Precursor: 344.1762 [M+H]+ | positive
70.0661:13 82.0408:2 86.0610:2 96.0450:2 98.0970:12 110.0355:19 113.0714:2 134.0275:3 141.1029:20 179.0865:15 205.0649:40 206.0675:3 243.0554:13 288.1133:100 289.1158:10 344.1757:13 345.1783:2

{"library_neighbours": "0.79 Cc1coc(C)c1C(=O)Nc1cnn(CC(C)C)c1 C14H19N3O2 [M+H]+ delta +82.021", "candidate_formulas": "C22H21N3O (+1.3 ppm), C19H22FN3O2 (-2.0 ppm), C14H25N5O3S (+3.2 ppm), C12H22FN9S (-4.0 ppm), C15H26N3O4P (+8.2 ppm); 42 CHNOPSFCl formulas within 10 ppm", "formula": "C14H25N5O3S", "diagnostic_ions": "70.0661 = pyrrolinium (proline/pyrrolidine immonium)", "smiles": "CCNS(=O)(=O)C1CCN(C(=O)Nc2cnn(C(C)(C)C)c2)C1", "instrument": "Bruker timsTOF Pro 2", "collision_energy": "20/40/60 eV combined", "ccs": "187.8"}
